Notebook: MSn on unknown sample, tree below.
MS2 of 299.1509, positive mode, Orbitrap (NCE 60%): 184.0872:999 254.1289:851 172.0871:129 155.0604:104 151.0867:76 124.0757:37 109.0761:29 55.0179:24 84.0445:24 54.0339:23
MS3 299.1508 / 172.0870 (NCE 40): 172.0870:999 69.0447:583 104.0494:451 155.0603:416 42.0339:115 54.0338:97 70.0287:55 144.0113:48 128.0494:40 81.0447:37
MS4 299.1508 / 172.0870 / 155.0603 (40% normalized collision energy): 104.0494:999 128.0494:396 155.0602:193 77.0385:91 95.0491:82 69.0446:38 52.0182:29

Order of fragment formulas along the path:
C16H19N4O2+, minus C6H9NO2 gives C10H10N3+, minus H3N gives C10H7N2+
ADDUCT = [M+H]+
FORMULA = C16H18N4O2
SMILES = NC(=O)C1(O)CCN(c2ccnc(-c3ccccc3)n2)CC1
